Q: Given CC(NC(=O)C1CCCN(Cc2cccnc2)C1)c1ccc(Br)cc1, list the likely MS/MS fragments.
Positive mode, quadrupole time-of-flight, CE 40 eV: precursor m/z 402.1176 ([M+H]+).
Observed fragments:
82.0641 3
84.0808 32
92.0494 40
94.0653 100
104.0623 33
110.0605 12
127.0871 40
135.0915 11
175.1235 65
182.9807 74
203.1182 39
220.1446 9
309.0531 2
309.0626 4
311.0582 7
Ion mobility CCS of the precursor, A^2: 193.6
